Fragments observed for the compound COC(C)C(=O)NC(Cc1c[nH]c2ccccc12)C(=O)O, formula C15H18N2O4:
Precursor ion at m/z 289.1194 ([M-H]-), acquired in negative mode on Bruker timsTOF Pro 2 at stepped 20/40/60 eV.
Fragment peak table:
- HIGH (30-100%): 289.120	160.061
- MID (5-30%): 116.050	110.024	245.129	84.045
- LOW (0-5%): 142.066	102.055	213.103	130.067	203.082	142.050	116.071
CCS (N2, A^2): 168.9
